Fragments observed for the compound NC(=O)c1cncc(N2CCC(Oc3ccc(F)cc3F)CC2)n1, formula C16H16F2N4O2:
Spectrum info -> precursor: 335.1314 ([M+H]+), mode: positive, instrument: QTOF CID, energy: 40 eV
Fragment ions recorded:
Peak m/z, height %
335.132, 9
290.111, 9
206.116, 31
205.109, 21
189.090, 4
188.082, 5
178.086, 6
177.079, 4
165.078, 100
164.071, 4
163.063, 4
161.095, 29
160.088, 30
151.064, 8
148.051, 8
134.078, 8
133.072, 11
124.051, 4
119.049, 4
107.051, 15
Collision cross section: 180.8
